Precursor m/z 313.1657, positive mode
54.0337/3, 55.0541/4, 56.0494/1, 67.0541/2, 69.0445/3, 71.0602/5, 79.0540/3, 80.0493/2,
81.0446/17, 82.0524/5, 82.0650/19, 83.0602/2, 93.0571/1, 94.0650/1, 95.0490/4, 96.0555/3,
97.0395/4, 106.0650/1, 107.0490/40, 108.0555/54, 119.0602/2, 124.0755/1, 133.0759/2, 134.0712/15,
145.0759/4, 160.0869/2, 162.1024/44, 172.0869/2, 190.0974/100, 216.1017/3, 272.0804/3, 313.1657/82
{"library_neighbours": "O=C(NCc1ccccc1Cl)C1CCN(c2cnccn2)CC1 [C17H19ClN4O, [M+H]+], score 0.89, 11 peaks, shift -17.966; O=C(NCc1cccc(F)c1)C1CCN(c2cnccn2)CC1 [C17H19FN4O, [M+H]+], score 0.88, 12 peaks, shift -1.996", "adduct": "[M+H]+", "formula": "C17H20N4O2", "fragments": "190.0974 C10H12N3O+, 162.1024 C9H12N3+, 108.0555 C5H6N3+", "smiles": "O=C(NCc1cccc(O)c1)C1CCN(c2cnccn2)CC1", "instrument": "Orbitrap ID-X", "collision_energy": "NCE 20/30/60 merged"}
